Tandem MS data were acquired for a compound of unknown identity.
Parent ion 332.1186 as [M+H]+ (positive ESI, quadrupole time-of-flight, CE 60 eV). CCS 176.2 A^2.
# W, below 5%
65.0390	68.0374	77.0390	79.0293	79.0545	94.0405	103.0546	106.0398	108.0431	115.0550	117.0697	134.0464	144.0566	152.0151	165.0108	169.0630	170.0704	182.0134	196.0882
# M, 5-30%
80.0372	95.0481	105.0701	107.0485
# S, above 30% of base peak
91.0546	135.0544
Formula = C15H17N5O2S
Smiles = CC(C)(C)c1ccccc1S(=O)(=O)Nc1nc2ncccn2n1
